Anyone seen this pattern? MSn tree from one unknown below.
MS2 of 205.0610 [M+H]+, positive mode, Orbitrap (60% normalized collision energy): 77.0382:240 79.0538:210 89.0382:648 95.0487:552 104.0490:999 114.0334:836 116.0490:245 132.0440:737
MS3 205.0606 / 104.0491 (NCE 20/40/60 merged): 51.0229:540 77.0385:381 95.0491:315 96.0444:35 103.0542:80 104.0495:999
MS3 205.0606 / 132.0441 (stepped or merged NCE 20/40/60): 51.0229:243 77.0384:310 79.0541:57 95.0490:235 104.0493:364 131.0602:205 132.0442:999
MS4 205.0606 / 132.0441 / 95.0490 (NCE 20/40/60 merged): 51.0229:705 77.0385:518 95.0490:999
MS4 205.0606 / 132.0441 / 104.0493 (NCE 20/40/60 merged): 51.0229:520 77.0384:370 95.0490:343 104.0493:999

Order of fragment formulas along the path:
C10H9N2O3+, minus C3H3NO3 gives C7H6N+
C10H9N2O3+, minus C2H3NO2 gives C8H6NO+, minus CO gives C7H6N+
FORMULA	C10H8N2O3
SMILES	O=C(O)C1=NNC(=O)C1c1ccccc1
NAME	5-oxo-4-phenyl-4,5-dihydro-1H-pyrazole-3-carboxylic acid
